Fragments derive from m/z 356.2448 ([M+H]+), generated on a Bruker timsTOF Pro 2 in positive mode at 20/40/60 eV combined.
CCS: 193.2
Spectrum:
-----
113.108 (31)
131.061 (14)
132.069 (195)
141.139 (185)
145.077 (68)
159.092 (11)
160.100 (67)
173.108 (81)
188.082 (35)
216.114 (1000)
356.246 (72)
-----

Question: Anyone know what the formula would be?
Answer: C20H29N5O
Question: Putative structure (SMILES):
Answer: c1cccc2nc(CCNC(=O)N3CCC(N4CCCC4)C3)n(CC)c12
